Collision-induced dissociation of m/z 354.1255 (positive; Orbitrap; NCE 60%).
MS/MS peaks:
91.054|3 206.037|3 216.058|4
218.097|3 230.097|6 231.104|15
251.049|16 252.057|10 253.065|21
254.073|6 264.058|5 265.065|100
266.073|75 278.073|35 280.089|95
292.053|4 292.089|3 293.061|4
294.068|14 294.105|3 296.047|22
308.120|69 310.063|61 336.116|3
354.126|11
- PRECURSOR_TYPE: [M+H]+
- Possible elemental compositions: C21H20ClNO2 (-0.1 ppm), C13H24ClN3O4S (+1.8 ppm), C18H21ClFNO3 (-3.3 ppm), C15H20F4NO2P (+4.1 ppm); 42 CHNOPSFCl formulas within 5 ppm
- What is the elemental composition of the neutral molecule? C21H20ClNO2
- Main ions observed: 308.120 C20H19ClN+, 280.089 C18H15ClN+, 266.073 C17H13ClN+
- Likely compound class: Organoheterocyclic compounds > Quinolines and derivatives > Phenylquinolines
- SMILES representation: CCCC(C(=O)O)c1c(C)nc2ccc(Cl)cc2c1-c1ccccc1
- Chemical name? HIV-1 integrase inhibitor 2
